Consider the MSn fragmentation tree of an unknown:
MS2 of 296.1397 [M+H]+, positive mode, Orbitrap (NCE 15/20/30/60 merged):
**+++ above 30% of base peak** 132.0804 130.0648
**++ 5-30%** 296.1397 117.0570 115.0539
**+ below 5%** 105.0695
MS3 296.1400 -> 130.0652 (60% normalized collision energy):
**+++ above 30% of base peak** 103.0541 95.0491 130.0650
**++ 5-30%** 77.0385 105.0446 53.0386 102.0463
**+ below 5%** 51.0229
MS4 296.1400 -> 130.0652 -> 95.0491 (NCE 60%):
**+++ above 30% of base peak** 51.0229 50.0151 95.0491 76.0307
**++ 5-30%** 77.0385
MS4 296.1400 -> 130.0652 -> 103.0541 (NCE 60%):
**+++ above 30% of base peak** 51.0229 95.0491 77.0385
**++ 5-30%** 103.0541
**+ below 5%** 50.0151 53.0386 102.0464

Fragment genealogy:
C17H18N3O2+ -(C8H10N2O2)-> C9H8N+ -(CHN)-> C8H7+
What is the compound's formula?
C17H17N3O2
Connectivity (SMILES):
NC(=O)c1ccc(NC(=O)C2Cc3ccccc3CN2)cc1
What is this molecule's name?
N-(4-carbamoylphenyl)-1,2,3,4-tetrahydroisoquinoline-3-carboxamide
